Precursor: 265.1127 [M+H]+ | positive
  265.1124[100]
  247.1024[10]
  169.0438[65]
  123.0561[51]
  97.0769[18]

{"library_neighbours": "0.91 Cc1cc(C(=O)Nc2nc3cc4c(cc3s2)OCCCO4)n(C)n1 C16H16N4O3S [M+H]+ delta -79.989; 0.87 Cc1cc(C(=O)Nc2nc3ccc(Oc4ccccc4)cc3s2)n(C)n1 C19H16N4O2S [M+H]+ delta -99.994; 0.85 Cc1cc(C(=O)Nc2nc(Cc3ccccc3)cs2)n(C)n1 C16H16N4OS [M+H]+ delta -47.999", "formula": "C12H16N4OS", "smiles": "CCCc1csc(NC(=O)c2cc(C)nn2C)n1", "name": "1,3-dimethyl-N-(4-propyl-1,3-thiazol-2-yl)-1H-pyrazole-5-carboxamide", "instrument": "Bruker timsTOF Pro 2", "collision_energy": "20 eV", "ccs": "164.5"}
